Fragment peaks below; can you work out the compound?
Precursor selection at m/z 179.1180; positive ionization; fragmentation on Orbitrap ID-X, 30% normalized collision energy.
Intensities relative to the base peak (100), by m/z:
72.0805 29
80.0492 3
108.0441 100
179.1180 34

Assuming [M+H]+, subtracting the adduct gives 179.1180 - 1.0073 = 178.1107 Da for the neutral.
If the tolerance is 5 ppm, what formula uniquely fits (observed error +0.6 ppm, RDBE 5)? C10H14N2O
Working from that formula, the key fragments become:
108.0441 C6H6NO+, loss of C4H9N
72.0805 C4H10N+, loss of C6H5NO
Class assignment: Pyridines and derivatives / Pyridinecarboxylic acids and derivatives
Result: Nikethamide | C10H14N2O | c1(C(=O)N(CC)CC)cccnc1
Isomers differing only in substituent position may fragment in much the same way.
